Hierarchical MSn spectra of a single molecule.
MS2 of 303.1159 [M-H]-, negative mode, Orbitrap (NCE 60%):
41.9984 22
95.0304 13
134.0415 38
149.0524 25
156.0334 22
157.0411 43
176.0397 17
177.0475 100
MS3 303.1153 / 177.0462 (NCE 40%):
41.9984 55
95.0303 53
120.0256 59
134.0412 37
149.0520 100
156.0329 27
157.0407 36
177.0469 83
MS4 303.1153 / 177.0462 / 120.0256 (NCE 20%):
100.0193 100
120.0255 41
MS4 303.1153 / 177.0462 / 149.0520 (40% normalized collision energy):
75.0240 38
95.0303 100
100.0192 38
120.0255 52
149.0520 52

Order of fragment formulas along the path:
C16H16FN2O3-, minus C4H11FO3 gives C12H5N2-
Which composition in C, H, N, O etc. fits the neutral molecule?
C16H17FN2O3
What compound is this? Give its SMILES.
C1(C)CC(C(=O)Nc2nc(-c3ccccc3F)co2)CCO1
